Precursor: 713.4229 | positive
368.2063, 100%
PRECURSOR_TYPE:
[2M+Na]+
Determine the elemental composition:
C18H27N5O2
Formula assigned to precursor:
C36H54N10NaO4+
MS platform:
Bruker timsTOF Pro 2
Which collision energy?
40 eV
Collision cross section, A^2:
270.9
